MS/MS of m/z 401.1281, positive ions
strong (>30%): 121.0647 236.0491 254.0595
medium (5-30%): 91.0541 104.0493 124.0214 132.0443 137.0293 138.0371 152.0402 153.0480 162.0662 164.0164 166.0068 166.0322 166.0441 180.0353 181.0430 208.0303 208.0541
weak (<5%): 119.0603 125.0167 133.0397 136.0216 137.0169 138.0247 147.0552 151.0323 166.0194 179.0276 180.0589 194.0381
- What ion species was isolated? [M+H]+
- Candidate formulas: C18H28Cl2F2OS (+0.6 ppm), C19H20N4O4S (+0.7 ppm), C17H28ClF2O2PS (+1.0 ppm), C14H23F3N4O2S2 (-1.6 ppm), C22H19F3N2S (-3.2 ppm); 88 CHNOPSFCl formulas within 5 ppm
- Based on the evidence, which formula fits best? C19H20N4O4S
- Assign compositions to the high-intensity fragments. 236.0491 C10H10N3O2S+, 208.0541 C9H10N3OS+, 208.0303 C9H8N2O2S+, 121.0647 C8H9O+, 91.0541 C7H7+
- What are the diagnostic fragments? 91.0541 = benzyl/tropylium
- What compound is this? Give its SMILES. COc1cccc(CNC(=O)Cn2ncc3c(c2=O)N(C2CC2)C(=O)CS3)c1
- MS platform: Orbitrap ID-X
- Which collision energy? 60% (normalized)
